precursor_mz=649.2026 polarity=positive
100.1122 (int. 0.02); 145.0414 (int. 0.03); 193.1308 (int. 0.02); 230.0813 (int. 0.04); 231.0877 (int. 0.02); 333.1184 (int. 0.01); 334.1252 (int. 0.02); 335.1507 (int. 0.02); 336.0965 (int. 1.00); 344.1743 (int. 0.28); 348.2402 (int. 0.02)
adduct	[2M+Na]+
formula	C16H15N3O4
smiles	Cc1nnc(C2COCCN2C(=O)c2cc3ccccc3o2)o1
instrument	Bruker timsTOF Pro 2
collision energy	60 eV
ccs	247.4
